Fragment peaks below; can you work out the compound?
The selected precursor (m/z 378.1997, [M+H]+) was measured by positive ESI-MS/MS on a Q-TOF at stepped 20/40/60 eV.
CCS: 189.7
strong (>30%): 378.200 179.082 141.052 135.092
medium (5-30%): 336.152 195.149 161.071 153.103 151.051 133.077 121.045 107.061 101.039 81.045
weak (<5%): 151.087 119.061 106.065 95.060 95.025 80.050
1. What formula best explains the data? C20H25F2N3O2
2. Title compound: (2R,3R)-N-[1-(2,4-difluorophenyl)ethyl]-2-[1-(propan-2-yl)-1H-pyrazol-5-yl]oxane-3-carboxamide
3. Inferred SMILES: CC(NC(=O)C1CCCOC1c1ccnn1C(C)C)c1ccc(F)cc1F
